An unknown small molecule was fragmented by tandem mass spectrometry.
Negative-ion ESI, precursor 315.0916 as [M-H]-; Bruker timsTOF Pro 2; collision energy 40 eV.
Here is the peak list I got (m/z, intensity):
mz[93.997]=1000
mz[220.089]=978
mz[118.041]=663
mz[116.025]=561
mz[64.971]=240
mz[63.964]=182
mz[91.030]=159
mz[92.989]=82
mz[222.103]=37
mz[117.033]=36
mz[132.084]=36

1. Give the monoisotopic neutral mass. 316.0994
2. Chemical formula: C15H16N4O2S
3. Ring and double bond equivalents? 10
4. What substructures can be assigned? nitrile, sulfonamide, benzene ring, pyridine
5. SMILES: CNS(=O)(=O)Cc1ccc(CNc2ccc(C#N)cn2)cc1
